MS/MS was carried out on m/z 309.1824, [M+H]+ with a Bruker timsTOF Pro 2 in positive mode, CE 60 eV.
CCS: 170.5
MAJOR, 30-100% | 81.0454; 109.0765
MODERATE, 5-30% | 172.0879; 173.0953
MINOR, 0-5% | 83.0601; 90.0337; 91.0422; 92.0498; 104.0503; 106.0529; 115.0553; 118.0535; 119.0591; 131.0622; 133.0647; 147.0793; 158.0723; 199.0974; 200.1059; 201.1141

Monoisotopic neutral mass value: 308.1749. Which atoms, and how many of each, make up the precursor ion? C17H21N6+. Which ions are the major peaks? 173.0953 C10H11N3+; 109.0765 C6H9N2+; 81.0454 C4H5N2+. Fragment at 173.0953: C10H11N3+. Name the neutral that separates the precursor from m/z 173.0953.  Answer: C7H10N3. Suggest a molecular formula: C17H20N6. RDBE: 11. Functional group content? aniline nitrogen; benzene ring; pyrazole. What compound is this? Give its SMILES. CCn1cc(CNc2cccc(-c3nc(C4CC4)n[nH]3)c2)cn1.
